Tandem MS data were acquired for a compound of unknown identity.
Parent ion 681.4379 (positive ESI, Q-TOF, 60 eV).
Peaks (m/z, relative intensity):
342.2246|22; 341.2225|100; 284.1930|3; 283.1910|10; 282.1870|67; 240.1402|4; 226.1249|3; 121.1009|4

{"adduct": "[2M+H]+", "formula": "C21H28N2O2", "smiles": "CCc1ccccc1NC(=O)C12CC3CC(CC(NC(C)=O)(C3)C1)C2"}
